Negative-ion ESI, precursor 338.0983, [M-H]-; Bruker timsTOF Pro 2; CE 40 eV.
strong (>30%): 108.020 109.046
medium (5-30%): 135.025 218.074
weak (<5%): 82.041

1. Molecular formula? C15H18FN3O3S
2. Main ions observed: 135.025 C8H4FO-; 109.046 C7H6F-; 108.020 C4H2N3O-
3. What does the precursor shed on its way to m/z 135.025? C7H13N3O2S
4. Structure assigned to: N-{1-[2-(ethanesulfonyl)ethyl]-1H-pyrazol-3-yl}-2-(3-fluorophenyl)acetamide
5. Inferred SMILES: CCS(=O)(=O)CCn1ccc(NC(=O)Cc2cccc(F)c2)n1
